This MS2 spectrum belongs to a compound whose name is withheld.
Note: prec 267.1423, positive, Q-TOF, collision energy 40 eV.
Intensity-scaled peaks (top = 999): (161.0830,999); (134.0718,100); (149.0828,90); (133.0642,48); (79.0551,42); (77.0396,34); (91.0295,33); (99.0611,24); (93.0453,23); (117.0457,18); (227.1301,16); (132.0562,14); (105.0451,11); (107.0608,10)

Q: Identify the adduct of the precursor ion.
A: [M+H]+
Q: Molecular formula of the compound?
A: C13H16F2N4
Q: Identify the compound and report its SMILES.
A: Cc1nnc(NCC2CCCC2(F)F)c(C#N)c1C
Q: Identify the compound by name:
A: 3-{[(2,2-difluorocyclopentyl)methyl]amino}-5,6-dimethylpyridazine-4-carbonitrile
